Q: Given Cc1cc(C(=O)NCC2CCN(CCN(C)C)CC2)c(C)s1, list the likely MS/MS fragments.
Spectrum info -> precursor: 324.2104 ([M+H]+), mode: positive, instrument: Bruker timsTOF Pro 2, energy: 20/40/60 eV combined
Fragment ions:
72.081 [8] [C4H10N+] / 111.027 [10] [C6H7S+] / 139.022 [95] [C7H7OS+] / 279.154 [100] [C15H23N2OS+] / 324.211 [72] [C17H30N3OS+]
CCS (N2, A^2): 180.4
